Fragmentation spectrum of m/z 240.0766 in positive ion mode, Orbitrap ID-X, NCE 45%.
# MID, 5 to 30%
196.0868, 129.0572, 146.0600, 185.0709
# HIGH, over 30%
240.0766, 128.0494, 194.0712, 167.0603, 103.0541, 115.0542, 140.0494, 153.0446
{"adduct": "[M+H]+", "neutral_mass": "239.0695", "precursor_ion": "C13H10N3O2+", "fragments": "196.0868 C12H10N3+; 194.0712 C12H8N3+", "neutral_losses": "CO2 (carbon dioxide) to 196.0868; CH2O2 (formic acid (or H2O + CO)) to 194.0712", "formula": "C13H9N3O2", "rdbe": "11", "groups": "carboxylic acid, benzene ring, pyrazole, pyrimidine", "smiles": "O=C(O)c1cc2nccc(-c3ccccc3)n2n1"}
